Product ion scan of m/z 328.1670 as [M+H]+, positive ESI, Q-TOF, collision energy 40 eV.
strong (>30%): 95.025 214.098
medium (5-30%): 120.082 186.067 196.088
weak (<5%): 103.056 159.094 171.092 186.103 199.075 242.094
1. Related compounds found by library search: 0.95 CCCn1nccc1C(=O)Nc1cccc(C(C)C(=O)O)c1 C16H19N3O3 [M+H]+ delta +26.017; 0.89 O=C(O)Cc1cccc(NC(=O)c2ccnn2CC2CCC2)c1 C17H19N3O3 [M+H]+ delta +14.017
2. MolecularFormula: C18H21N3O3
3. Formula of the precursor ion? C18H22N3O3+
4. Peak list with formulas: 214.098 C12H12N3O+, 120.082 C8H10N+, 95.025 C4H3N2O+
5. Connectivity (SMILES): c1ccc(NC(=O)c2ccnn2C2CCCC2)cc1C(C)C(=O)O
